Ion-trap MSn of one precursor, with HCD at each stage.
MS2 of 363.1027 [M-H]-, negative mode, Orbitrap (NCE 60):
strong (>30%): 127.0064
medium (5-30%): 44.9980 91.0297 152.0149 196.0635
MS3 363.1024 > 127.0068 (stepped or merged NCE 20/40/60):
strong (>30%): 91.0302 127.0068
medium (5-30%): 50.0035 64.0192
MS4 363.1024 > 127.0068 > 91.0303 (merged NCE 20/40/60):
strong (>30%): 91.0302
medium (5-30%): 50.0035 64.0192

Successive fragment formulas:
C17H17ClFN4O2- -(C12H13FN2O2)-> C5H4ClN2- -(ClH)-> C5H3N2-
State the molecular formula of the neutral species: C17H18ClFN4O2. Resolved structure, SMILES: COc1ccc(NC(=O)N2CCN(c3ccncc3Cl)CC2)cc1F.
